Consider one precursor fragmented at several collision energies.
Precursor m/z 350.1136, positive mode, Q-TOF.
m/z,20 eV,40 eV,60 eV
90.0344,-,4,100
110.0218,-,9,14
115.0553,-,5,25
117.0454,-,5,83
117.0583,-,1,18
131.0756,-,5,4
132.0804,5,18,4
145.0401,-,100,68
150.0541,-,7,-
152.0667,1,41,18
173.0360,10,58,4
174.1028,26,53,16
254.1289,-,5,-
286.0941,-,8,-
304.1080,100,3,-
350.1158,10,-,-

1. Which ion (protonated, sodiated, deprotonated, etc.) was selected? [M+H]+
2. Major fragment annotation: 304.1080 C18H14N3O2+, 173.0360 C9H5N2O2+, 145.0401 C8H5N2O+, 132.0804 C9H10N+, 117.0583 C8H7N+, 117.0454 C7H5N2+, 115.0553 C9H7+
3. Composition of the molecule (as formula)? C19H15N3O4
4. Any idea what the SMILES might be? O=C(O)C1(NC(=O)c2n[nH]c(=O)c3ccccc23)Cc2ccccc2C1
